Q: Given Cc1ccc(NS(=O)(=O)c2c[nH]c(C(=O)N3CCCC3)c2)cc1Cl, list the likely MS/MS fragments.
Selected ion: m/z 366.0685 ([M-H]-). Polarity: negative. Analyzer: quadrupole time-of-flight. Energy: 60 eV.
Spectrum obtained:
64.0191:12
66.0353:7
93.0214:9
109.0408:3
135.0564:16
162.0797:100
163.0875:81
178.0741:6
Collision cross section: 186.2
